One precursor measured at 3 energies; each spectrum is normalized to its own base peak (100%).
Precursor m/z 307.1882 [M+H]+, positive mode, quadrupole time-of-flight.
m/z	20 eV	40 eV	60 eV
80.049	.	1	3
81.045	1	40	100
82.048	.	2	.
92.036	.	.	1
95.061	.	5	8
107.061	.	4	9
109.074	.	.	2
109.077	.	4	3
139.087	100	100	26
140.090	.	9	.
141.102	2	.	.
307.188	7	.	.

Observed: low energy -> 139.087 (C7H11N2O+) base peak; high energy -> 81.045 (C4H5N2+) base peak.
- Formula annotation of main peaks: 139.087 C7H11N2O+; 81.045 C4H5N2+
- what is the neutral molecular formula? C14H22N6O2
- Which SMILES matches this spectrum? N1(Cc2cnn(CCOC)c2)CC(OC)C(c2c[nH]nn2)C1
